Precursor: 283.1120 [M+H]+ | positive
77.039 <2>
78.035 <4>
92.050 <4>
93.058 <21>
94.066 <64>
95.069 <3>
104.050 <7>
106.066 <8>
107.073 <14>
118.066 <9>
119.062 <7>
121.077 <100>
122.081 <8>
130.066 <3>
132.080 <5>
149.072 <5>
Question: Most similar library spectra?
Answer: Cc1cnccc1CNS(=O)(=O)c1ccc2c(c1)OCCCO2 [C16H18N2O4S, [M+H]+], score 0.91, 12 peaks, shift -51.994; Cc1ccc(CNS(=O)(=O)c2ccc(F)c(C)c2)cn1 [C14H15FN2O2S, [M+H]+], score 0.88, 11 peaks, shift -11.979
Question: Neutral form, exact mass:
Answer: 282.1038
Question: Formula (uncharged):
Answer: C13H18N2O3S
Question: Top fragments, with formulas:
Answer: 149.072 C8H9N2O+; 121.077 C7H9N2+; 119.062 C7H7N2+; 107.073 C7H9N+; 106.066 C7H8N+; 104.050 C7H6N+; 94.066 C6H8N+; 93.058 C6H7N+
Question: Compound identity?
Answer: 1-methanesulfonyl-N-[(3-methylpyridin-4-yl)methyl]cyclobutane-1-carboxamide
Question: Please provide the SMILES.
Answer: c1nccc(CNC(=O)C2(S(C)(=O)=O)CCC2)c1C
Question: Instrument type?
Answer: Bruker timsTOF Pro 2
Question: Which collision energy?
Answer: 60 eV
Question: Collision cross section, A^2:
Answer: 163.7
